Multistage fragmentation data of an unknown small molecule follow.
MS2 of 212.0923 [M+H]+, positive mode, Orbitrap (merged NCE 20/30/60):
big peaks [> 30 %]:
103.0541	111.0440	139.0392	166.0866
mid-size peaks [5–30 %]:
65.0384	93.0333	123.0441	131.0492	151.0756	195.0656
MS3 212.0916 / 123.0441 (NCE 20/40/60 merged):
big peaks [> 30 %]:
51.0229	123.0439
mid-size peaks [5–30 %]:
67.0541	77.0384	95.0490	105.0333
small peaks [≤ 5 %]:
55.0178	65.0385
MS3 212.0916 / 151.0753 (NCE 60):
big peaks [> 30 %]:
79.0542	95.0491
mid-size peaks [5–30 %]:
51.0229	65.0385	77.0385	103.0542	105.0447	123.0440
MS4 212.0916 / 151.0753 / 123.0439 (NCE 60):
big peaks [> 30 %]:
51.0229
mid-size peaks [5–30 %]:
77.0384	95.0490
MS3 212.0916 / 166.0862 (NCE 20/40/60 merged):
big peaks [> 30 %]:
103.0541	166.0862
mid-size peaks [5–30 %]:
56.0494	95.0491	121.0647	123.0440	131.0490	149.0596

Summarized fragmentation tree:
C10H14NO4+, minus C3H7NO2 gives C7H7O2+
C10H14NO4+, minus CH3NO2 gives C9H11O2+, minus C2H4 gives C7H7O2+
C10H14NO4+, minus CH2O2 gives C9H12NO2+
Anyone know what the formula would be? C10H13NO4. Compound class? Phenylpropanoic acids. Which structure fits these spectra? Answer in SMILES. c1cc(CC(C)(N)C(=O)O)cc(O)c1O. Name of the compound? methyldopa.
